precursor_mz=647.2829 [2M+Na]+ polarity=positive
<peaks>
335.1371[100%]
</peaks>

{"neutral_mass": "312.1474", "formula": "C18H20N2O3", "fragments": "335.1371 C18H20N2NaO3+", "instrument": "Bruker timsTOF Pro 2", "collision_energy": "20 eV", "ccs": "234.5"}
